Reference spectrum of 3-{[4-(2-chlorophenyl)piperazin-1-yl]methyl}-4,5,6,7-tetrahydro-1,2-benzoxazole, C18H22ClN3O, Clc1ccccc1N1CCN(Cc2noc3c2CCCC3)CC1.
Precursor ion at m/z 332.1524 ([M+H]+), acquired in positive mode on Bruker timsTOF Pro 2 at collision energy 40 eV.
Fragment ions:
strong (>30%): 209.085 166.043 194.061
medium (5-30%): 138.012 70.066
weak (<5%): 154.043 174.116 181.054 173.108
CCS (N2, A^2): 183.4
